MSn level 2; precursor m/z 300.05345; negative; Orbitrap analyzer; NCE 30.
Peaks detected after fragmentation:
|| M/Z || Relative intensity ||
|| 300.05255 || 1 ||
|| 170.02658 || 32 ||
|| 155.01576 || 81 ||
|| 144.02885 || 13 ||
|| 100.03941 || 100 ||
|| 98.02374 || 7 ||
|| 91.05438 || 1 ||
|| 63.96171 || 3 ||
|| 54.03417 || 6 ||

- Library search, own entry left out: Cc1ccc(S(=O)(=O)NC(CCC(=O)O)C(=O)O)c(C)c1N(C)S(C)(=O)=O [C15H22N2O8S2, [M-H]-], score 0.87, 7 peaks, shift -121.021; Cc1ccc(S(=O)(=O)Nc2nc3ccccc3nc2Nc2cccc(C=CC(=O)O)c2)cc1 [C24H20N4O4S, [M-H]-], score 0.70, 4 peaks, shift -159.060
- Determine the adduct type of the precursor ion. [M-H]-
- Calculate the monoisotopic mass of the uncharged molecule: 301.0620
- Formulas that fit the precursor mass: C13H16FNO2S2 (+0.3 ppm), C8H9ClFN9O (+1.5 ppm), C15H12ClN3O2 (-3.6 ppm), C9H17Cl2N3O4 (+3.7 ppm), C12H15NO6S (-4.3 ppm); 25 CHNOPSFCl formulas within 5 ppm
- Deduce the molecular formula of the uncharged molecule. C12H15NO6S
- In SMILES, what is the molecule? Cc1ccc(S(=O)(=O)NC(CCC(=O)O)C(=O)O)cc1
